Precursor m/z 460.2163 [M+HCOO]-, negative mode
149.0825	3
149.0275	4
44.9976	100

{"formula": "C22H27F2N5O", "groups": "amide, benzene ring, piperidine, pyrimidine, aryl fluoride", "smiles": "O=C(CCC1CCN(c2cc(NC3CC3)ncn2)CC1)NCc1cc(F)ccc1F", "name": "3-{1-[6-(CYCLOPROPYLAMINO)PYRIMIDIN-4-YL]PIPERIDIN-4-YL}-N-[(2,5-DIFLUOROPHENYL)METHYL]PROPANAMIDE", "instrument": "Orbitrap ID-X", "collision_energy": "NCE 60%"}
